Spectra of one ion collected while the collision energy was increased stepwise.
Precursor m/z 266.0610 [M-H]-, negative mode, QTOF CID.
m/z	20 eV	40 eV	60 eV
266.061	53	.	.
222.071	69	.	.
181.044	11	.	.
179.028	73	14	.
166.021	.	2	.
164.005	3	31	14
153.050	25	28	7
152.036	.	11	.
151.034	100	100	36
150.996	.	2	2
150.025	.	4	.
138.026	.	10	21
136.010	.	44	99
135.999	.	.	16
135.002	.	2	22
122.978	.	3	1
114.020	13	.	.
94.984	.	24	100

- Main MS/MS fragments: 222.071 C10H12N3OS-, 181.044 C8H9N2OS-, 179.028 C8H7N2OS-, 164.005 C7H4N2OS-, 153.050 C7H9N2S-, 151.034 C7H7N2S-, 138.026 C6H6N2S-, 136.010 C6H4N2S-
- Candidate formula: C11H13N3O3S
- SMILES: Cc1nn(C)c2sc(C(=O)NC(C)C(=O)O)cc12
